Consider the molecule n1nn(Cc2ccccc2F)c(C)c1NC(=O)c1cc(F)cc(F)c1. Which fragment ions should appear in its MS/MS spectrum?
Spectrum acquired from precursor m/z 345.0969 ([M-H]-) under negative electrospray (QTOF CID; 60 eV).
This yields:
73.0084 23 C6H-
93.0146 100 C6H2F-
113.0209 39 C6H3F2-
116.0508 2
130.0663 4
Collision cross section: 181.6
